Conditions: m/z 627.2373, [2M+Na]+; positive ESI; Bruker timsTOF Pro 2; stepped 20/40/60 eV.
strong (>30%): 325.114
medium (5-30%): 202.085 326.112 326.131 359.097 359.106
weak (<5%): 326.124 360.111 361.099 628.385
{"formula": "C14H17F3N2O2"}
